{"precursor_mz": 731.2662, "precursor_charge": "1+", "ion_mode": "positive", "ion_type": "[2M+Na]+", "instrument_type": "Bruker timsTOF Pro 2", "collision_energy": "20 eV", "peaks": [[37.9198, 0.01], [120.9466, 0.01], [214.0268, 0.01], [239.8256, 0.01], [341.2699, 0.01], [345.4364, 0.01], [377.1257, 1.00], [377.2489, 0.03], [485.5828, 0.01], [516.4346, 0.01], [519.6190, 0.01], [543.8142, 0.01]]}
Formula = C20H19FN2O3
